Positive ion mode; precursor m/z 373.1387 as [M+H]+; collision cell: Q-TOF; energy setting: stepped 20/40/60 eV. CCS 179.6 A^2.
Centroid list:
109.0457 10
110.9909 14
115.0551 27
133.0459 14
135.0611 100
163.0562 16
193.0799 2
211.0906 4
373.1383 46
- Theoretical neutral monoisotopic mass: 372.1308
- Annotated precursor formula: C20H22FN2O2S+
- Assign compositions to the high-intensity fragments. 163.0562 C10H8FO+; 135.0611 C9H8F+; 133.0459 C9H6F+; 109.0457 C7H6F+
- The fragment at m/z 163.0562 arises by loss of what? C10H14N2OS
- What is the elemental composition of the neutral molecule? C20H21FN2O2S
- Can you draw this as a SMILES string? O=C(c1ccsc1)N1CCCN(C(=O)C2(c3ccc(F)cc3)CC2)CC1
